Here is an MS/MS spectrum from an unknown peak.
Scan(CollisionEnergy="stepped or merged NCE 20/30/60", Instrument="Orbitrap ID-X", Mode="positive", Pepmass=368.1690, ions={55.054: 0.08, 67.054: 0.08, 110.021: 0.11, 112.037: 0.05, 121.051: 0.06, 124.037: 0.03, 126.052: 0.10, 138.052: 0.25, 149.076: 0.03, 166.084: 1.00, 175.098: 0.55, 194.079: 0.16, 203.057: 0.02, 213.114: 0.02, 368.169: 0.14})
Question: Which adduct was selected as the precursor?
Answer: [M+H]+
Question: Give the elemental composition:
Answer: C17H20F3N5O
Question: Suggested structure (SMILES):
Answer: c1ccc(-c2ncn(C)n2)cc1NC(=O)C1CCCN(CC(F)(F)F)C1
